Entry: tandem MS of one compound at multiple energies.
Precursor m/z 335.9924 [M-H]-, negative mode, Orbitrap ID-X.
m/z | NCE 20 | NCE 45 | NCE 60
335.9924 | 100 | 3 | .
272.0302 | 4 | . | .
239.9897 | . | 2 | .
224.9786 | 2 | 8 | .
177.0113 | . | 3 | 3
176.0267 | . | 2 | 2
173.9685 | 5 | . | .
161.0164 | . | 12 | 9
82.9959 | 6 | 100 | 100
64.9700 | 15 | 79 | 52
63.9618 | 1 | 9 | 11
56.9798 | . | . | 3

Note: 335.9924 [C15H11ClNO2S2-] is the top peak at low CE, replaced by 82.9959 [C4H3S-] once the energy is high.
FRAGMENTS: 161.0164 C10H6Cl-, 82.9959 C4H3S-, 64.9700 HO2S-, 63.9618 O2S-
FORMULA: C15H12ClNO2S2
SMILES: O=S(=O)(NCc1cccs1)c1ccc(Cl)c2ccccc12
